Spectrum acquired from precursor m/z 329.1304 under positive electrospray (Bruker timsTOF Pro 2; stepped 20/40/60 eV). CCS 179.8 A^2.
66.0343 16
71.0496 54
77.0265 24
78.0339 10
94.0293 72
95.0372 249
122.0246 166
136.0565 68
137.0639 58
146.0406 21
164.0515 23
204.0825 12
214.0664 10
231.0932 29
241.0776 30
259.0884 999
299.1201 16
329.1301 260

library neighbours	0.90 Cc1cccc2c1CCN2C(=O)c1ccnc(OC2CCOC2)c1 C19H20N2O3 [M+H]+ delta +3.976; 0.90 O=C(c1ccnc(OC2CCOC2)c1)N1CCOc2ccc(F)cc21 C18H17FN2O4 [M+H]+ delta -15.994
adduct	[M+H]+
formula	C18H17FN2O3
fragments	259.0884 C14H12FN2O2+, 137.0639 C8H8FN+, 136.0565 C8H7FN+
rdbe	11
smiles	O=C(c1ccnc(OC2CCOC2)c1)N1CCc2c(F)cccc21
name	4-fluoro-1-[2-(oxolan-3-yloxy)pyridine-4-carbonyl]-2,3-dihydro-1H-indole
